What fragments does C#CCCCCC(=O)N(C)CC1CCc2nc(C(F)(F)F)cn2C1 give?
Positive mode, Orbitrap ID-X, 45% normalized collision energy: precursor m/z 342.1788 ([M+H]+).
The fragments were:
strong (>30%): 44.050 79.054 81.070 84.081 163.048 203.079
medium (5-30%): 72.081 151.048 183.073 234.121
weak (<5%): 53.039 55.054 58.029 96.081 194.109 239.117 259.124 302.167
